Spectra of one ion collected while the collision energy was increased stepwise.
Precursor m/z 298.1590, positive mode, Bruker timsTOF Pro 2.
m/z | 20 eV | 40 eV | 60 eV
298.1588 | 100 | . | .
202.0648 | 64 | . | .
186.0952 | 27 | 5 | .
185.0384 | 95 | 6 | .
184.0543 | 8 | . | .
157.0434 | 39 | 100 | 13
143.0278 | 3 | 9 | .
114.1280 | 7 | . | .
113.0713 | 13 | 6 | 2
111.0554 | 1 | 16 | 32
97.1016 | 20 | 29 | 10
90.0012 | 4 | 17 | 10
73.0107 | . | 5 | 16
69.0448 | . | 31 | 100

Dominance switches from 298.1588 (C14H24N3O2S+) to 69.0448 (C3H5N2+) across the collision energy range.
{"adduct": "[M+H]+", "formula": "C14H23N3O2S", "smiles": "Cc1noc(C(C)SCC(=O)NC2CCCCC2C)n1"}
